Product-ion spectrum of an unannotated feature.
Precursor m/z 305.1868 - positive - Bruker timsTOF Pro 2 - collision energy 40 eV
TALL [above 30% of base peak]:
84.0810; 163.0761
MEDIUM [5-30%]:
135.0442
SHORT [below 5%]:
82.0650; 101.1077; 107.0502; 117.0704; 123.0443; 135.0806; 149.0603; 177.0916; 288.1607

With [M+H]+ as the ion type, we get M = 305.1868 - 1.0073 = 304.1795.
Within 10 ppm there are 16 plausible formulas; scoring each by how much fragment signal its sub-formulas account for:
C17H24N2O3 +2.7 ppm, 99%
C12H25ClN6O +5.5 ppm, 87%
C10H21FN8O2 +7.8 ppm, 50%
Given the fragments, C17H24N2O3 is the most plausible formula (+2.7 ppm; RDBE 7).
Product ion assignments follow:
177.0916 C11H13O2+, loss of C6H12N2O
163.0761 C10H11O2+, loss of C7H14N2O
135.0442 C8H7O2+, loss of C9H18N2O
117.0704 C9H9+, loss of C8H16N2O3
101.1077 C5H13N2+, loss of C12H12O3
84.0810 C5H10N+, loss of C12H15NO3; tetrahydropyridinium (piperidine type)
Substructures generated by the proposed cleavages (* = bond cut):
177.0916 *CCc1ccc2c(c1)OCCCO2
163.0761 *Cc1ccc2c(c1)OCCCO2
101.1077 *N1CCCC(N)C1
Our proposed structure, C1CCN(C(=O)CCc2ccc3c(c2)OCCCO3)CC1N, matches the formula C17H24N2O3.
